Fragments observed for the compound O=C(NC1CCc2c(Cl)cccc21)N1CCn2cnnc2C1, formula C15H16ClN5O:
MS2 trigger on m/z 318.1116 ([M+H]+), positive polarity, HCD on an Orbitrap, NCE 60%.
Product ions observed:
**Major** 115.054 [C9H7+], 116.062 [C9H8+], 151.031 [C9H8Cl+]
**Moderate** 44.049 [C2H6N+], 56.049 [C3H6N+], 70.040 [C2H4N3+], 82.040 [C3H4N3+], 100.050, 123.066 [C5H7N4+], 125.082 [C5H9N4+], 133.065
**Minor** 143.060 [C9H7N2+]
